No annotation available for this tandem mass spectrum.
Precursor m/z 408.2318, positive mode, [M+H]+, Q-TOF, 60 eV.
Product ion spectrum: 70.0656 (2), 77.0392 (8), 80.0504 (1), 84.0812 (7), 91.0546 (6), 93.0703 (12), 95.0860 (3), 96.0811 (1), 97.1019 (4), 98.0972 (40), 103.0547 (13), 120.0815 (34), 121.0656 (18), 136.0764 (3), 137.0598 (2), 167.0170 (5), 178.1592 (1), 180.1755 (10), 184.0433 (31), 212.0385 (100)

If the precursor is [M+H]+, then M = 408.2318 - 1.0073 = 407.2245 Da.
Formula: C21H33N3O3S, +0.6 ppm, RDBE 7 (one of 62 candidates at 10 ppm).
How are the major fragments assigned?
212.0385 C9H10NO3S+, loss of C12H24N2
184.0433 C8H10NO2S+, loss of C13H24N2O
180.1755 C12H22N+, loss of C9H12N2O3S
120.0815 C8H10N+, loss of C13H24N2O3S
103.0547 C8H7+, loss of C13H27N3O3S
98.0972 C6H12N+, loss of C15H22N2O3S
93.0703 C7H9+, loss of C14H25N3O3S
Possible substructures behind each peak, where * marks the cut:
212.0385 *C(=O)c1cc(S(N)(=O)=O)cc(C)c1C
184.0433 *c1cc(S(N)(=O)=O)cc(C)c1C
180.1755 *C1CCN(CC2CCCCC2)CC1
103.0547 *c1cc(*)c(C)c(C)c1
Final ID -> Cc1cc(S(N)(=O)=O)cc(C(=O)NC2CCN(CC3CCCCC3)CC2)c1C | C21H33N3O3S
